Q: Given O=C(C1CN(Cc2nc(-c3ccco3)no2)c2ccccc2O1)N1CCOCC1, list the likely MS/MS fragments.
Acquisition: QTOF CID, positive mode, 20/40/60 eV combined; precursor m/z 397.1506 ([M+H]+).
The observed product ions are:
FAINT [0-5%]	94.029,122.061,146.061,249.124
MODERATE [5-30%]	100.076,120.045,174.056,397.152
INTENSE [30-100%]	148.076,261.124
Collision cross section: 186.0
